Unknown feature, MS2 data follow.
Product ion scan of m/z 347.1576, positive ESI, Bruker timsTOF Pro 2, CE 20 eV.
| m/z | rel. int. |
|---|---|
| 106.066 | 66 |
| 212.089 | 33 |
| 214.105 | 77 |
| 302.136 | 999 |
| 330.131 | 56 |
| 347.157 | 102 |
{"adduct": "[M+H]+", "neutral_mass": "346.1493", "formula": "C19H20F2N2O2", "groups": "amide, primary amine, benzene ring, piperidine, aryl fluoride", "name": "2-amino-1-[4-(2,4-difluorophenoxy)piperidin-1-yl]-2-phenylethan-1-one", "smiles": "NC(C(=O)N1CCC(Oc2ccc(F)cc2F)CC1)c1ccccc1"}
